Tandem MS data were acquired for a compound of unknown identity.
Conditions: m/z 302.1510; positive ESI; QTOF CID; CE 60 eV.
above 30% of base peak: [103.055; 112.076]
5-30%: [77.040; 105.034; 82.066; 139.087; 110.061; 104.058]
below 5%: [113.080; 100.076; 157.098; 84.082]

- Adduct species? [M+H]+
- Which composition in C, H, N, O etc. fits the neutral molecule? C16H19N3O3
- Notes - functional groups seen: amide; alcohol; tertiary amine; benzene ring; piperidine
- Suggested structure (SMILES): NC(=O)C1(O)CCCN(Cc2ncc(-c3ccccc3)o2)C1
- Which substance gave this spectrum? 3-hydroxy-1-[(5-phenyl-1,3-oxazol-2-yl)methyl]piperidine-3-carboxamide
